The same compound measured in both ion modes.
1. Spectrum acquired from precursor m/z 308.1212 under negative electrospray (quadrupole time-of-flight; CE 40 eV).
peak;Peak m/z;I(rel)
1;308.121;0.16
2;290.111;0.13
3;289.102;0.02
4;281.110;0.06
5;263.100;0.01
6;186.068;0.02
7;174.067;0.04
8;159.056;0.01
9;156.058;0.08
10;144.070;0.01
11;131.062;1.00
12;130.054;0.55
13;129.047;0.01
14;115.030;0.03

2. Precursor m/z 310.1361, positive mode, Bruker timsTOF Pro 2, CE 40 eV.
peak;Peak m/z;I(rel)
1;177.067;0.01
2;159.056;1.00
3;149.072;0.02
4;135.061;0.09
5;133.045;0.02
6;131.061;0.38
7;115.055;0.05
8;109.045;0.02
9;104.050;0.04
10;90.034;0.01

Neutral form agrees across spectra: 309.1285 from 308.1212 as [M-H]-, 309.1288 from 310.1361 as [M+H]+.
Provide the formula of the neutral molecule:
C18H16FN3O
What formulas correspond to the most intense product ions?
from the [M-H]- precursor, 290.111 C18H13FN3-; 281.110 C17H14FN2O-; 174.067 C9H8N3O-; 131.062 C8H7N2-; 130.054 C8H6N2-
Report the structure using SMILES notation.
Cc1nc2c(C(=O)NC3CC3c3ccc(F)cc3)cccc2[nH]1
